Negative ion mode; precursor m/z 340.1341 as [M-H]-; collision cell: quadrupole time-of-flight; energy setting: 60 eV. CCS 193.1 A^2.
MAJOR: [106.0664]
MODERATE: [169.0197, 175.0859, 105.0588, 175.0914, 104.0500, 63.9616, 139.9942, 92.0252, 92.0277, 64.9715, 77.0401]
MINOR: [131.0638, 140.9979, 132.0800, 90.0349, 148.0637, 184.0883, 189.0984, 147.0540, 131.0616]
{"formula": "C15H23N3O4S", "rdbe": "6", "smiles": "CNS(=O)(=O)c1ccc(C(=O)NC(C)CN2CCOCC2)cc1", "name": "4-(methylsulfamoyl)-N-[1-(morpholin-4-yl)propan-2-yl]benzamide"}
